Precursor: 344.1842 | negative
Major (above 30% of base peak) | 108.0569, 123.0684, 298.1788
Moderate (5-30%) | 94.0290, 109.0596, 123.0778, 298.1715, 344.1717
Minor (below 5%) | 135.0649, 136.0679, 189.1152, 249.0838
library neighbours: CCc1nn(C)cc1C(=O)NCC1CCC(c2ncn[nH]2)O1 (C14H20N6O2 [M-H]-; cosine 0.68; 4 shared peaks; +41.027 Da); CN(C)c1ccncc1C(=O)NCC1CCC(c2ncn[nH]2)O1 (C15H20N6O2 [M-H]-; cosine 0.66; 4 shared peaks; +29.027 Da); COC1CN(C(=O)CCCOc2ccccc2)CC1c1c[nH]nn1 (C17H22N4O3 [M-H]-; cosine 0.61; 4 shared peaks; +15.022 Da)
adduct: [M+HCOO]-
candidate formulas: C15H21N7 (+0.5 ppm), C11H26FN3O5 (+1.2 ppm), C14H26ClN5 (-5.6 ppm), C12H27F2N3OS (+5.7 ppm), C9H26ClN7O2 (+7.8 ppm); 15 CHNOPSFCl formulas within 10 ppm
formula: C15H21N7
groups: pyrrolidine, pyrimidine
smiles: CNc1cc(N2CCCC2CNc2ccnc(C)n2)ncn1
instrument: Bruker timsTOF Pro 2
collision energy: 40 eV
ccs: 184.2
